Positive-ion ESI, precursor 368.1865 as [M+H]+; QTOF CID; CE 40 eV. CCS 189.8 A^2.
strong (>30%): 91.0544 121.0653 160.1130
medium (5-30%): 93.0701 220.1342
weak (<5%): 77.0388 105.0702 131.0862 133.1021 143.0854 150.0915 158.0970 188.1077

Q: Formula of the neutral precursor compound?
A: C22H25NO4
Q: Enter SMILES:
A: c1ccc(OC)c(CC(=O)N2CCC(C(=O)OC)(c3ccccc3)CC2)c1
Q: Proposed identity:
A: methyl 1-[2-(2-methoxyphenyl)acetyl]-4-phenylpiperidine-4-carboxylate
